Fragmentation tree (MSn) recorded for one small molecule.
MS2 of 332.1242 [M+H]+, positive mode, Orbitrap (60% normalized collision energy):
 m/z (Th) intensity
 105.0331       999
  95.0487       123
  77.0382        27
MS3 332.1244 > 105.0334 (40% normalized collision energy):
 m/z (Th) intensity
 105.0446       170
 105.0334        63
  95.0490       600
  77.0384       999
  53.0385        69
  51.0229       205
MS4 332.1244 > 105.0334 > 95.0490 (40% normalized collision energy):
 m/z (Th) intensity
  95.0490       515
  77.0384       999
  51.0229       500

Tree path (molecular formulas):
C16H18N3O5+ -(C9H13N3O4)-> C7H5O+
Formula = C16H17N3O5
Class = Pyrimidine nucleosides / Pyrimidine 2-deoxyribonucleosides
Name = N4-Benzoyl-2'-deoxycytidine
Smiles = O=C(Nc1ccn(C2CC(O)C(CO)O2)c(=O)n1)c1ccccc1
